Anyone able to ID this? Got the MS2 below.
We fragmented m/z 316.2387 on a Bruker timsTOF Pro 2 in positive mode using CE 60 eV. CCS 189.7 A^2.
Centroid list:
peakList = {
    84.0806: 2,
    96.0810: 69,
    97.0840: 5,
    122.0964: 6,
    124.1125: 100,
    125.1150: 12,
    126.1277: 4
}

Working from [M+H]+: M = 316.2387 - 1.0073 = 315.2314 Da.
Elemental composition C19H29N3O (+1.1 ppm, RDBE 7), picked from 8 formulas within 10 ppm.
Going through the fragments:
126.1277 C8H16N+, loss of C11H14N2O
124.1125 C8H14N+, loss of C11H16N2O
122.0964 C8H12N+, loss of C11H18N2O
96.0810 C6H10N+, loss of C13H20N2O
We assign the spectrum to N-{4-[2-(dimethylamino)ethyl]phenyl}-octahydroindolizine-5-carboxamide, formula C19H29N3O, SMILES CN(C)CCc1ccc(NC(=O)C2CCCC3CCCN32)cc1.
